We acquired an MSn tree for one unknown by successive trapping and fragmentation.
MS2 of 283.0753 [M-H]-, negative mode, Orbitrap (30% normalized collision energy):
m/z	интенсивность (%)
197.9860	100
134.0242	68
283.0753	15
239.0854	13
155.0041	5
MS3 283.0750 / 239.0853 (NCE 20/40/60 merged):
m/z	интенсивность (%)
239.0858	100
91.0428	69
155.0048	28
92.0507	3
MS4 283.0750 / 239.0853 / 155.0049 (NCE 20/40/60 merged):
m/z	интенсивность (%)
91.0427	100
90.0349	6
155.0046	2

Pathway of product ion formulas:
C12H15N2O4S-, minus CO2 gives C11H15N2O2S-, minus C5H10N gives C6H5NO2S-
{"formula": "C12H16N2O4S", "smiles": "O=C(O)c1ccccc1NS(=O)(=O)N1CCCCC1"}
